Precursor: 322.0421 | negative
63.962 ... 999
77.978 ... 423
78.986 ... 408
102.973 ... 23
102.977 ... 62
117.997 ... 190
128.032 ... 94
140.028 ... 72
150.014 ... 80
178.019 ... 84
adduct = [M-H]-
formula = C14H14ClN3O2S
groups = sulfone; nitrile; benzene ring; pyrazole; aryl chloride
name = 4-{[1-(4-chlorophenyl)-1H-pyrazol-3-yl]methanesulfonyl}butanenitrile
smiles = N#CCCCS(=O)(=O)Cc1ccn(-c2ccc(Cl)cc2)n1
instrument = Bruker timsTOF Pro 2
collision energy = 60 eV
ccs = 176.2
